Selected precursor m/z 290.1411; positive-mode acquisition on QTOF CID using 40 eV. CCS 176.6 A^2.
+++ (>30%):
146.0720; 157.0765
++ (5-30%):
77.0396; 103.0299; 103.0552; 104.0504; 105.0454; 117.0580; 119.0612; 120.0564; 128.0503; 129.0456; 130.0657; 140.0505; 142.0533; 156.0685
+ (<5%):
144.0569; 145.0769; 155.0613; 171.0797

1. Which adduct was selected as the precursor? [M+H]+
2. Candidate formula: C17H15N5
3. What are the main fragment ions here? 157.0765 C10H9N2+, 146.0720 C8H8N3+, 128.0503 C9H6N+, 119.0612 C7H7N2+, 103.0299 C6H3N2+
4. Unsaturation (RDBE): 13
5. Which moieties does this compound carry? nitrile; benzene ring; pyridine; pyrazole
6. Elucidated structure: CN(Cc1cnn(-c2ccccc2)c1)c1ccc(C#N)cn1
